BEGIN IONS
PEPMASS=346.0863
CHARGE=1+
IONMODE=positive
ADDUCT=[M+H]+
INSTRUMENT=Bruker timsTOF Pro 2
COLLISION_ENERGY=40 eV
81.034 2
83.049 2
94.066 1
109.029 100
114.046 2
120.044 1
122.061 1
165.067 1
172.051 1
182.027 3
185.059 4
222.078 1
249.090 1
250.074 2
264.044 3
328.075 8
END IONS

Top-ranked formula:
C16H15N3O4S
Structure, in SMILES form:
Cc1ccoc1C(=O)Nc1cnn(-c2ccccc2S(C)(=O)=O)c1
